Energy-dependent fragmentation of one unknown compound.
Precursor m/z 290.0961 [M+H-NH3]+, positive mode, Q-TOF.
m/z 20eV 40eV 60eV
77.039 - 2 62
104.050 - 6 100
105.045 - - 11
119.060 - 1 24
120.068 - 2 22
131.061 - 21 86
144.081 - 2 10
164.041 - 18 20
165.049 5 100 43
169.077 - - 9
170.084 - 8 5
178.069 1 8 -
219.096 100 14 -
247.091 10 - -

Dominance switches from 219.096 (C12H15N2S+) to 104.050 (C7H6N+) across the collision energy range.
Empirical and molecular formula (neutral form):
C14H18N4O2S
Give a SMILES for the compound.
Cc1cc(C)c(C#N)c(SC(C(=O)NC(N)=O)C(C)C)n1
